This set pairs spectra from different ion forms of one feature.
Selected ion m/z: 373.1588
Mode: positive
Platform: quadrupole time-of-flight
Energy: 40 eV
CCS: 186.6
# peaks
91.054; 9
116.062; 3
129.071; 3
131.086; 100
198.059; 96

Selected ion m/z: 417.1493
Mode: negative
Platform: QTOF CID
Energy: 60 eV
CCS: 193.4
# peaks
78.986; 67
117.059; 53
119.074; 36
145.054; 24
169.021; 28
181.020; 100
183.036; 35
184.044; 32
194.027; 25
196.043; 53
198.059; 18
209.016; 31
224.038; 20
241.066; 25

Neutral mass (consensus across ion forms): 372.1515 from 373.1588 as [M+H]+; 372.1511 from 417.1493 as [M+HCOO]-
Question: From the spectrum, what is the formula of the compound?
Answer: C20H24N2O3S
Question: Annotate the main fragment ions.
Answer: from the [M+H]+ precursor, 198.059 C9H12NO2S+, 131.086 C10H11+, 91.054 C7H7+
Question: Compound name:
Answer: 2-[(5-methanesulfonyl-2-methylphenyl)amino]-N-(1,2,3,4-tetrahydronaphthalen-1-yl)acetamide
Question: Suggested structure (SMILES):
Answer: c12ccccc1C(NC(=O)CNc1cc(S(C)(=O)=O)ccc1C)CCC2
